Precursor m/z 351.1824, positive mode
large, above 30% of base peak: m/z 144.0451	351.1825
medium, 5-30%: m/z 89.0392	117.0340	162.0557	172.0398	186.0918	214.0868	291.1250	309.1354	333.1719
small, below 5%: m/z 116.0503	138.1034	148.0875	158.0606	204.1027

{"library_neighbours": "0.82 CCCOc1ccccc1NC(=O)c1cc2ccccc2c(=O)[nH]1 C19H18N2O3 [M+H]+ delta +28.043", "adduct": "[M+H]+", "candidate_formulas": "C17H23FN4O3 (-0.8 ppm), C20H22N4O2 (+2.4 ppm), C18H21F3N4 (+9.4 ppm), C14H26F4O5 (+10.0 ppm); 45 CHNOPSFCl formulas within 10 ppm", "formula": "C20H22N4O2", "precursor_ion": "C20H23N4O2+", "fragments": "333.1719 C20H21N4O+, 309.1354 C17H17N4O2+, 291.1250 C17H15N4O+, 214.0868 C13H12NO2+, 186.0918 C12H12NO+, 172.0398 C10H6NO2+, 144.0451 C9H6NO+", "groups": "amide; benzene ring; pyridine; pyrazole", "name": "1-propoxy-N-{4H,5H,6H,7H-pyrazolo[1,5-a]pyridin-2-yl}isoquinoline-3-carboxamide", "smiles": "CCCOc1nc(C(=O)Nc2cc3n(n2)CCCC3)cc2ccccc12", "instrument": "Bruker timsTOF Pro 2", "collision_energy": "20/40/60 eV combined", "ccs": "191.4"}
